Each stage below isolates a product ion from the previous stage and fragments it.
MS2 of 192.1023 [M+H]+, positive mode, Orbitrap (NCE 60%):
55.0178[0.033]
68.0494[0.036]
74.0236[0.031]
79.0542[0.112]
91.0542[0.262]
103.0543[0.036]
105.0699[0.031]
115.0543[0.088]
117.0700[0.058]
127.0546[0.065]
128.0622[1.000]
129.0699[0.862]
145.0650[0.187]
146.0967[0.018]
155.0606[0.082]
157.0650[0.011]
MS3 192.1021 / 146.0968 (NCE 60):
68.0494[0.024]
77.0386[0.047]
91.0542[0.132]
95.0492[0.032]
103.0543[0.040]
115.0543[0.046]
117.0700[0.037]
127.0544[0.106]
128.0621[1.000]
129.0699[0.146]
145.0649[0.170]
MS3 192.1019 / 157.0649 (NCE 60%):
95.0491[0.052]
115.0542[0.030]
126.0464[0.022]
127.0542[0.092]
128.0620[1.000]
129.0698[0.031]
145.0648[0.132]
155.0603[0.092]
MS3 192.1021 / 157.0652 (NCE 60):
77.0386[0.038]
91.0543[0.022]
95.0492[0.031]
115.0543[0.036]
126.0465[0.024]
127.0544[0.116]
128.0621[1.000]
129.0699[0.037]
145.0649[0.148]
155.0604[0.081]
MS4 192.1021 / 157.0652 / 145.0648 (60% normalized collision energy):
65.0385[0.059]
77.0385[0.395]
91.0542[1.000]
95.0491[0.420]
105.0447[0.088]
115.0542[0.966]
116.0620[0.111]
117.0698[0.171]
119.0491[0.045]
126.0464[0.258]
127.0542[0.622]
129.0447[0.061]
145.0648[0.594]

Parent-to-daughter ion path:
C11H14NO2+, minus CH2O2 gives C10H12N+
C11H14NO2+, minus H5NO gives C11H9O+, minus C gives C10H9O+
Q: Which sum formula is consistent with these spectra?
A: C11H13NO2
Q: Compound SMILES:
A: O=C(O)C1CCC(c2ccccc2)N1
